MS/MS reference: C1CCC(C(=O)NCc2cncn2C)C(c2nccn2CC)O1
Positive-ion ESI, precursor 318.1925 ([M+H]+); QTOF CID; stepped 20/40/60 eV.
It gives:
95.0609 100
318.1931 50
207.1131 43
181.1340 34
121.0762 10
135.0918 7
163.1229 6
136.0989 4
CCS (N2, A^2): 171.2
